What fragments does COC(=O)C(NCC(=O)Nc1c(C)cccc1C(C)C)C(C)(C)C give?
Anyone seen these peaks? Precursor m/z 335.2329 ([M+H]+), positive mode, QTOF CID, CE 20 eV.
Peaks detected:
335.234 [331] C19H31N2O3+, 275.213 [999] C17H27N2O+, 158.118 [221] C8H16NO2+, 130.123 [146] C7H16NO+
Collision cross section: 184.6
